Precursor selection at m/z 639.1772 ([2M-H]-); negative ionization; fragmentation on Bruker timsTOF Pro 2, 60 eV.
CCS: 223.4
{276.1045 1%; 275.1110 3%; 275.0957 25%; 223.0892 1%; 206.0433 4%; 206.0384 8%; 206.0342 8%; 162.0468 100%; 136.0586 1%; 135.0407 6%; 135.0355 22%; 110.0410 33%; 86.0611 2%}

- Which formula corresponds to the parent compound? C14H13FN4O4
- Candidate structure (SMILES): O=C(O)C1COCCN1C(=O)c1cnn(-c2ccc(F)cc2)n1
